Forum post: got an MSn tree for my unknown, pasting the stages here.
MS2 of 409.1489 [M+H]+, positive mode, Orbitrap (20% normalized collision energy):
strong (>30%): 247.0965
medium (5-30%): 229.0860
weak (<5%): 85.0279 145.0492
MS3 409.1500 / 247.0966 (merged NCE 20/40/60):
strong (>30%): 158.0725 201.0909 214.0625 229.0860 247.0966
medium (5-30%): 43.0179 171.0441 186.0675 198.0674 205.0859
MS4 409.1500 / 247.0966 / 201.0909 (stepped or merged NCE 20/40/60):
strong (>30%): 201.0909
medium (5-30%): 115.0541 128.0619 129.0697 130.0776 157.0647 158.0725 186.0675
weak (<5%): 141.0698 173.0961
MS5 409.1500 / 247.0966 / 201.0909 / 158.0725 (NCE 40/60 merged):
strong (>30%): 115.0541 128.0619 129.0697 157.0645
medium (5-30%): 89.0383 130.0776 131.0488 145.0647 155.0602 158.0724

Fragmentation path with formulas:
C20H25O9+, minus C6H10O5 gives C14H15O4+, minus CH2O2 gives C13H13O2+, minus C2H3O gives C11H10O+
- Formula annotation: C20H24O9
- Can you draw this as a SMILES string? c1(C(C)=O)c(C)cc2cc(OC)cc(OC3OC(CO)C(O)C(O)C3O)c2c1O
- Which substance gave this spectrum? Torachrysone 8-O-Glucoside
